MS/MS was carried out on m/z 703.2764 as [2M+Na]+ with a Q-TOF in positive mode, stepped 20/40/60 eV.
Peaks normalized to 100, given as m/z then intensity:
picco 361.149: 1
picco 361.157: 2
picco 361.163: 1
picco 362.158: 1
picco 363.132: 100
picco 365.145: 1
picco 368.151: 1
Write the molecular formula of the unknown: C19H20N2O4
Annotated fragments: 363.132 C19H20N2NaO4+
